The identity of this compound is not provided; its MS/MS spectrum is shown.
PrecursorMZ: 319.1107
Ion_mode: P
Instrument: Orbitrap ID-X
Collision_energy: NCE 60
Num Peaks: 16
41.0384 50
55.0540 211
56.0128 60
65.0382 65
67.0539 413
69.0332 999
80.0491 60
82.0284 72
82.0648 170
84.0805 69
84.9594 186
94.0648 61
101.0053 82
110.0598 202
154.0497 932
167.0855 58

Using [M+H]+, the arithmetic 319.1107 - 1.0073 gives 318.1034 Da for M.
Of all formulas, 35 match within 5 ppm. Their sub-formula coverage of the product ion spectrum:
C16H18N2O3S -1.2 ppm, 95%
C11H18F4N2O2S +2.9 ppm, 93%
C9H18N8OS2 -3.4 ppm, 93%
C9H15FN8O2S +3.6 ppm, 95%
C13H19FN2O4S -4.8 ppm, 93%
Equal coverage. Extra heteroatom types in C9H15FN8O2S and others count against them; C16H18N2O3S stands (-1.2 ppm, RDBE 9).
Which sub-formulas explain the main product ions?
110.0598 C6H8NO+, loss of C10H11NO2S
101.0053 C4H5OS+, loss of C12H14N2O2
84.0805 C5H10N+, loss of C11H9NO3S; tetrahydropyridinium (piperidine type)
82.0648 C5H8N+, loss of C11H11NO3S
82.0284 C4H4NO+, loss of C12H15NO2S
69.0332 C4H5O+, loss of C12H14N2O2S
67.0539 C5H7+, loss of C11H12N2O3S
65.0382 C5H5+, loss of C11H14N2O3S
55.0540 C4H7+, loss of C12H12N2O3S
The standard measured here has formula C16H18N2O3S and structure O=C(c1cc(C2CC2)on1)N1CCC(Oc2ccsc2)CC1.
